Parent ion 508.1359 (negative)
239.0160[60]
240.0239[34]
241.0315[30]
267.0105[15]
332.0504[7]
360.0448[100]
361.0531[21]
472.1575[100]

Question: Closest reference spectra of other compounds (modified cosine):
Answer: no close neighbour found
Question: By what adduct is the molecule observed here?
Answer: [M+Cl]-
Question: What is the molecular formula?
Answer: C28H27NO4S
Question: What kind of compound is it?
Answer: Organic oxygen compounds > Organooxygen compounds > Carbonyl compounds
Question: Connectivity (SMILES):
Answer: O=C(c1ccc(OCCN2CCCCC2)cc1)c1c(-c2ccc(O)cc2)sc2cc(O)ccc12
Question: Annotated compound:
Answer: raloxifene
Question: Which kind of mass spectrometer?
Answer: Orbitrap ID-X
Question: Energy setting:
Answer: NCE 15/20/60 merged
